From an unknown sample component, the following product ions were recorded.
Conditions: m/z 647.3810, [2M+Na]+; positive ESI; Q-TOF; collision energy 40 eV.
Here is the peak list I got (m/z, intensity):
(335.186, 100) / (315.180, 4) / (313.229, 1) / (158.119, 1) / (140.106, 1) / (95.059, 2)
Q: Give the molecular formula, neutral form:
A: C15H25FN4O2
Q: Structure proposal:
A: CCOCC(=O)N(C)CC1CC(F)CN1Cc1cnn(C)c1
